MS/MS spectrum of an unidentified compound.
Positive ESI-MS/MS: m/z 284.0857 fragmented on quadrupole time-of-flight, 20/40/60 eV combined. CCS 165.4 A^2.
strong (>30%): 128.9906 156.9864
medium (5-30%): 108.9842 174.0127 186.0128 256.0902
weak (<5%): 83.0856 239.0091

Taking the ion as [M+H-H2O]+, the neutral mass is 284.0857 + 17.0033 = 301.0890 Da.
Of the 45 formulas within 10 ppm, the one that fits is C14H17ClFNO3 (+3.0 ppm, RDBE 6).
Reading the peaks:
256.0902 C13H16ClFNO+, loss of carbon monoxide (CO)
186.0128 C8H6ClFNO+, loss of C6H10O
174.0127 C7H6ClFNO+, loss of C7H10O
156.9864 C7H3ClFO+, loss of C7H13NO
128.9906 C6H3ClF+, loss of C8H13NO2
108.9842 C6H2Cl+, loss of C8H14FNO2
83.0856 C6H11+, loss of C8H5ClFNO2
Fragment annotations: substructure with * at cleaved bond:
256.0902 *C(CC)(CC)CNC(=O)c1cc(Cl)ccc1F
186.0128 *CNC(=O)c1cc(Cl)ccc1F
174.0127 *NC(=O)c1cc(Cl)ccc1F
156.9864 *C(=O)c1cc(Cl)ccc1F
It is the C14H17ClFNO3 compound drawn as C(CC)(CC)(CNC(=O)c1cc(Cl)ccc1F)C(=O)O.
